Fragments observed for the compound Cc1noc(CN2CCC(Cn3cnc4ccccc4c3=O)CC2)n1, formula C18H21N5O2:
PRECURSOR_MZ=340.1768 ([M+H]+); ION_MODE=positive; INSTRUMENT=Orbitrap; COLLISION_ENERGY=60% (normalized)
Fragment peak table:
> 30 %: [110.0963 [C7H12N+], 194.1289 [C10H16N3O+], 213.1024 [C13H13N2O+]]
5–30 %: [44.0494 [C2H6N+], 67.0541 [C5H7+], 68.0493 [C4H6N+], 69.0446 [C3H5N2+], 79.0541 [C6H7+], 81.0697 [C6H9+], 82.0650 [C5H8N+], 147.0552 [C8H7N2O+], 256.1447 [C15H18N3O+]]
≤ 5 %: [42.0338 [C2H4N+], 55.0541 [C4H7+], 108.0807 [C7H10N+], 129.0445 [C8H5N2+]]
